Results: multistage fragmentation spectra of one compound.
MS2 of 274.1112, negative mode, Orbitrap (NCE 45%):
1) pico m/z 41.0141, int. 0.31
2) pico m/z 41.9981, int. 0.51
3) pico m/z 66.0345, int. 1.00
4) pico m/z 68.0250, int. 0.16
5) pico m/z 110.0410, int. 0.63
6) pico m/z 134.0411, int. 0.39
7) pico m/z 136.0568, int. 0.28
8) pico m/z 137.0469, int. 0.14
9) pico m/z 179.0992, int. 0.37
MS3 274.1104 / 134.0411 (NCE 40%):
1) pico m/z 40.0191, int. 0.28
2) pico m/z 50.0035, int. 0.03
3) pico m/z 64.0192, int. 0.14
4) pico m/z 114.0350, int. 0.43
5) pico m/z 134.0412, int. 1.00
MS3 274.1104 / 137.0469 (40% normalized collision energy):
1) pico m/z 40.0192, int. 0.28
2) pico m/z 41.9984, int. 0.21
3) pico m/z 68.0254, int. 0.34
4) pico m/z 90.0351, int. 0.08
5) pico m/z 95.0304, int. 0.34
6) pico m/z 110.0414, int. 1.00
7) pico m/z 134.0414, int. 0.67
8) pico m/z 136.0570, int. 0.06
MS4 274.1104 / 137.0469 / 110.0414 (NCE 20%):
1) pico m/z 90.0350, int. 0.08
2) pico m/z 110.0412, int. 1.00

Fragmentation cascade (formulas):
C13H13FN5O-, minus C5H8N4O gives C8H5FN-
C13H13FN5O-, minus C8H8FN gives C5H5N4O-
The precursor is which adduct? [M-H]-
So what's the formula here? C13H14FN5O
Identify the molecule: 1-(4-fluorophenyl)-4-(1H-1,2,3-triazole-4-carbonyl)piperazine
In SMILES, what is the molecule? O=C(c1cn[nH]n1)N1CCN(c2ccc(F)cc2)CC1
